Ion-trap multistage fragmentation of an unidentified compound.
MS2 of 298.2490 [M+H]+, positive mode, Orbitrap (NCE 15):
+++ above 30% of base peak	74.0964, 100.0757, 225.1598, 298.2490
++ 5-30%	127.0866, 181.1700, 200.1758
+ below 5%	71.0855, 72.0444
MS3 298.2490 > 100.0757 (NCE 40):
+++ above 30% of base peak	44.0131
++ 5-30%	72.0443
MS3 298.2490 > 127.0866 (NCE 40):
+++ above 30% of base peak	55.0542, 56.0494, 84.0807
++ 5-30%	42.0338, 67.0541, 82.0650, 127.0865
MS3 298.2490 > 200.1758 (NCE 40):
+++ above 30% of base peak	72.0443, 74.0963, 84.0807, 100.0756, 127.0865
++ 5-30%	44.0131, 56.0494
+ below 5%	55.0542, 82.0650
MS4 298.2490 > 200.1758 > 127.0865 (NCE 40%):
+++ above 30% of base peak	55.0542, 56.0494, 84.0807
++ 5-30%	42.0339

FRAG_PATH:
C16H32N3O2+ -(C11H22N2O)-> C5H10NO+
C16H32N3O2+ -(C10H21NO)-> C6H11N2O+
C16H32N3O2+ -(C6H10O)-> C10H22N3O+ -(C4H11N)-> C6H11N2O+
Formula: C16H31N3O2
Smiles: C(CC)(CC)C(=O)N1CCC(NC(=O)N(CC)CC)CC1
